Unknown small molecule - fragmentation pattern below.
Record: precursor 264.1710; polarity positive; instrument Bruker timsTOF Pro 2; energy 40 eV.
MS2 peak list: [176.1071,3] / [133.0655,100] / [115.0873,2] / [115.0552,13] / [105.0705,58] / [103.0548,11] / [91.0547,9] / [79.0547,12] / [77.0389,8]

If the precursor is [M+H]+, then M = 264.1710 - 1.0073 = 263.1637 Da.
7 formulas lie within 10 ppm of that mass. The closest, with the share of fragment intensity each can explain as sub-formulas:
C7H21N9S -1.3 ppm, 6%
C14H21N3O2 +1.3 ppm, 98%
C7H18FN9O +7.2 ppm, 85%
Top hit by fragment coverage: C14H21N3O2 [+1.3 ppm, RDBE 6]
Key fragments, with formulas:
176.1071 C11H14NO+, loss of C3H8N2O
133.0655 C9H9O+, loss of C5H13N3O
115.0552 C9H7+, loss of C5H15N3O2
105.0705 C8H9+, loss of C6H13N3O2
103.0548 C8H7+, loss of C6H15N3O2
91.0547 C7H7+, loss of C7H15N3O2; benzyl/tropylium
79.0547 C6H7+, loss of C8H15N3O2
77.0389 C6H5+, loss of C8H17N3O2; phenyl
Possible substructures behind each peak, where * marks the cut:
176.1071 *CCNC(=O)c1ccccc1CC
133.0655 *C(=O)c1ccccc1CC
105.0705 *c1ccccc1CC
103.0548 *c1ccccc1CC
Verdict: CCc1ccccc1C(=O)NCCNC(=O)N(C)C (formula C14H21N3O2).
